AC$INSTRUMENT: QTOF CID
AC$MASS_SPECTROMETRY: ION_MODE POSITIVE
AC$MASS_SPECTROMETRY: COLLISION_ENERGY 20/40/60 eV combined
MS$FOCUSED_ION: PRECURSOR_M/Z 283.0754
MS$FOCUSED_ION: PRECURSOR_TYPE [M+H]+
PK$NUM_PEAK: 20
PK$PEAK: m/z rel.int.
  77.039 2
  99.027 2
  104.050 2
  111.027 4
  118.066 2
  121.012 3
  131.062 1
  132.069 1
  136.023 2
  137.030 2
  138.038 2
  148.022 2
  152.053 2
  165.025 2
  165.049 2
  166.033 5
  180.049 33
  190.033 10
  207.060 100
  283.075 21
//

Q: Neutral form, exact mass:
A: 282.0674
Q: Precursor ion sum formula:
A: C12H15N2O4S+
Q: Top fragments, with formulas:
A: 207.060 C10H11N2OS+; 190.033 C10H8NOS+
Q: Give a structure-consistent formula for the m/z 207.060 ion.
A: C10H11N2OS+
Q: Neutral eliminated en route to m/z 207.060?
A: C2H4O3
Q: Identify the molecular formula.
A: C12H14N2O4S
Q: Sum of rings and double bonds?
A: 7
Q: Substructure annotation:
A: carboxylic acid; thiophene; pyrimidine
Q: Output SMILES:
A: CCc1c(C)sc2[nH]c(COCC(=O)O)nc(=O)c12
